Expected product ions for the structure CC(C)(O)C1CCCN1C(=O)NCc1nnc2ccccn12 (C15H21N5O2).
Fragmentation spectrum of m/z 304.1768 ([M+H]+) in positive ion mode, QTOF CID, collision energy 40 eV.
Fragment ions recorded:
84.081 : 3
95.086 : 4
112.113 : 34
120.057 : 6
130.123 : 4
132.056 : 100
138.092 : 5
175.062 : 40
